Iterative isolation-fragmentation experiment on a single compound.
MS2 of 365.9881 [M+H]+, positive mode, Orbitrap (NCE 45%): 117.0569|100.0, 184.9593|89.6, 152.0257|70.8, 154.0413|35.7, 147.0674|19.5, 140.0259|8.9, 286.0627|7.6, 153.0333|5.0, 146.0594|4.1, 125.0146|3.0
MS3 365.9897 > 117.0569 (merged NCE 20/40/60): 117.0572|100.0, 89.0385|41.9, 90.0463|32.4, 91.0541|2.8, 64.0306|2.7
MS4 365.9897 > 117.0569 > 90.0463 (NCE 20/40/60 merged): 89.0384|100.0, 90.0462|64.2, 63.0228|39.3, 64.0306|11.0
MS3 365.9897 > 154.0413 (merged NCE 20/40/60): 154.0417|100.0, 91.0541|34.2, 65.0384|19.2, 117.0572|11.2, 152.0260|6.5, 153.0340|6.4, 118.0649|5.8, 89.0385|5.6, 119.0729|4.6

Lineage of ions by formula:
C16H14BrClNO2+ -(C8H7BrClO2)-> C8H7N+ -(CHN)-> C7H6+
C16H14BrClNO2+ -(C8H5BrO2)-> C8H9ClN+
{"formula": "C16H13BrClNO2", "smiles": "Cc1cccc(Cl)c1N1Cc2cc(Br)ccc2OCC1=O"}
